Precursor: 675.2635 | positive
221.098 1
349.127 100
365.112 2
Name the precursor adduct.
[2M+Na]+
What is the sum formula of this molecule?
C17H18N4O3
Give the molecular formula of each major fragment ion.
349.127 C17H18N4NaO3+
MS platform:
Bruker timsTOF Pro 2
Which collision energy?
40 eV
Collision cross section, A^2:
243.3
